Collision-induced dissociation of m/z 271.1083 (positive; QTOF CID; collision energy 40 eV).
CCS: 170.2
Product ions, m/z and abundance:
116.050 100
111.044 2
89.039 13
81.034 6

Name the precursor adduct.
[M+H]+
Neutral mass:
270.1004
Q: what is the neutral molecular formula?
C15H14N2O3
What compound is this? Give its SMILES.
o1c(COC)ccc1C(=O)NCc1ccc(C#N)cc1
Library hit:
N-[(4-cyanophenyl)methyl]-5-(methoxymethyl)furan-2-carboxamide
